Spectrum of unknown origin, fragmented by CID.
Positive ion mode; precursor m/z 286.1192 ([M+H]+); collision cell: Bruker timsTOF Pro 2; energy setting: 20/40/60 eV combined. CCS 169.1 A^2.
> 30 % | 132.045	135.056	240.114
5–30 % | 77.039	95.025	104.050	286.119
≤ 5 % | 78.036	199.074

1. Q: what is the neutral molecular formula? C15H15N3O3
2. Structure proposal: O=C(O)Cc1cccc(NC(=O)c2cnn(C3CC3)c2)c1
